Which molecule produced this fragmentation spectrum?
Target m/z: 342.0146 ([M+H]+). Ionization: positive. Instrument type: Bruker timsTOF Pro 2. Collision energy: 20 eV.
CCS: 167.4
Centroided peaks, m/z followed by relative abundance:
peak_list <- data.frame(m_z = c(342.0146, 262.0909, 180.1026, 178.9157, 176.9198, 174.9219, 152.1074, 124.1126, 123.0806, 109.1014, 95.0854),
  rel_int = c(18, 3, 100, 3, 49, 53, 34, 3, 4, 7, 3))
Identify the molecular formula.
C14H16BrNO2S
Any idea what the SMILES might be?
O=C1CC2(CCCCC2)C(=O)N1Cc1csc(Br)c1
